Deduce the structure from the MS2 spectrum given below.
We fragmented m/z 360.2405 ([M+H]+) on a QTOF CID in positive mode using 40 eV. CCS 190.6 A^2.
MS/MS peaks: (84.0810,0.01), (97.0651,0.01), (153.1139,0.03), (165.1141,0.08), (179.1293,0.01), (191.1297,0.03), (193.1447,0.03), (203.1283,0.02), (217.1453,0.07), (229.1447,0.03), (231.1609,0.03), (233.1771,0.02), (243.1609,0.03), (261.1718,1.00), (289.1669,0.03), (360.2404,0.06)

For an [M+H]+ ion, the uncharged species has mass 360.2405 - 1.0073 = 359.2332 Da.
18 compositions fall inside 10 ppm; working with C19H29N5O2 (+3.1 ppm; RDBE 8).
Proposed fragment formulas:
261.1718 C14H21N4O+, loss of C5H9NO
217.1453 C12H17N4+, loss of C7H13NO2
193.1447 C10H17N4+, loss of C9H13NO2
191.1297 C10H15N4+, loss of C9H15NO2
165.1141 C8H13N4+, loss of C11H17NO2
153.1139 C7H13N4+, loss of C12H17NO2
Structural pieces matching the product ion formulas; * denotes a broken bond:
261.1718 *C12CCOCC1CN(c1nnc(CC)c(CC)n1)C2
153.1139 *N(*)c1nnc(CC)c(CC)n1
On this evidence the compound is 3-[7a-(pyrrolidine-1-carbonyl)-octahydropyrano[3,4-c]pyrrol-2-yl]-5,6-diethyl-1,2,4-triazine (C19H29N5O2), SMILES CCc1nnc(N2CC3COCCC3(C(=O)N3CCCC3)C2)nc1CC.
